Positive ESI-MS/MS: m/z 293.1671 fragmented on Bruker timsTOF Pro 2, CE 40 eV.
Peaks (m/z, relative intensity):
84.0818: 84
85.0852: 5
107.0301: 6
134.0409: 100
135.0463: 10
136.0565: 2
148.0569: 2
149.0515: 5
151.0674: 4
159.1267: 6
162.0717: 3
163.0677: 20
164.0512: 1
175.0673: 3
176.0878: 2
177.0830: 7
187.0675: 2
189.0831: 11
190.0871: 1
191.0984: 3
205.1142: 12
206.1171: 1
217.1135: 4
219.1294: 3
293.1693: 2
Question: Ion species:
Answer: [M+H]+
Question: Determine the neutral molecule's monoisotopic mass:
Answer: 292.1587
Question: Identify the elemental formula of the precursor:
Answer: C16H22FN2O2+
Question: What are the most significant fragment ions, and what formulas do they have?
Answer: 163.0677 C9H8FN2+; 134.0409 C8H5FN+; 84.0818 C5H10N+
Question: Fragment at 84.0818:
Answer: C5H10N+
Question: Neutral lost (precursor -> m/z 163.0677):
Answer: C7H14O2
Question: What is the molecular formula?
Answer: C16H21FN2O2
Question: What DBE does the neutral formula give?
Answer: 7
Question: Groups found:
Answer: methoxy, tertiary amine, nitrile, benzene ring, morpholine, aryl fluoride
Question: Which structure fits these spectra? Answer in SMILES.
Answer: N1(Cc2cc(F)ccc2C#N)CC(COC)OC(C)(C)C1
Question: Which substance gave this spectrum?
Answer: 4-fluoro-2-{[6-(methoxymethyl)-2,2-dimethylmorpholin-4-yl]methyl}benzonitrile
